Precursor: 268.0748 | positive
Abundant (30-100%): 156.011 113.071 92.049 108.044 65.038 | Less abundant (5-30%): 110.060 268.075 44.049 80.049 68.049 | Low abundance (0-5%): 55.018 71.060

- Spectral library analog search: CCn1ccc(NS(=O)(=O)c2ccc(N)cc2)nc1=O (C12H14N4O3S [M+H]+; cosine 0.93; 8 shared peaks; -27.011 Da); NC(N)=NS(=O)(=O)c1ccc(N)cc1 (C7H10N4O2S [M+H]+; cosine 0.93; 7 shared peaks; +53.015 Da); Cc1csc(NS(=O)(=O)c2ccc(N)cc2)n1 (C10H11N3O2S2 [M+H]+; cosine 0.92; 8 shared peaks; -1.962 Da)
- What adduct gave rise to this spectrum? [M+H]+
- Formulas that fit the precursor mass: C11H13N3O3S (-0.9 ppm), C9H15FNO5P (+1.3 ppm), C11H10F5NO (-2.7 ppm); 14 CHNOPSFCl formulas within 5 ppm
- Molecular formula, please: C11H13N3O3S
- Proposed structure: Cc1noc(NS(=O)(=O)c2ccc(N)cc2)c1C
- Any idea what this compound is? sulfisoxazole
- Instrument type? Orbitrap ID-X
- CE: NCE 20/30/60 merged
